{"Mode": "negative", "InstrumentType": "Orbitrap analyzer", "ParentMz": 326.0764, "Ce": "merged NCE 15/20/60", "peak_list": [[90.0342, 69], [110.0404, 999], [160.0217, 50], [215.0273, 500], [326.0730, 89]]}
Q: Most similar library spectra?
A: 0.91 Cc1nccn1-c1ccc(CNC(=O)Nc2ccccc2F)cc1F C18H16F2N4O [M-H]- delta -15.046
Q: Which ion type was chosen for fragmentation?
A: [M-H]-
Q: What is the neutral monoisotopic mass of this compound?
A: 327.0842
Q: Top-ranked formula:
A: C17H14FN3OS
Q: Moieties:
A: urea; benzene ring; pyridine; thiophene; aryl fluoride
Q: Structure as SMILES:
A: O=C(NCc1cccnc1-c1cccs1)Nc1ccccc1F
